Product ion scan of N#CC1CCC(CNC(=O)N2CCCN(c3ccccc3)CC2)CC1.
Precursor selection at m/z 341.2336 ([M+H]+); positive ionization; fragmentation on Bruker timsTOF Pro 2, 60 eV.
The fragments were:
mz,intensity
77.039,136
79.054,89
95.086,75
104.050,61
106.066,999
118.066,239
120.082,918
132.082,136
134.097,384
149.109,147
175.087,150
177.139,78
CCS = 183.9
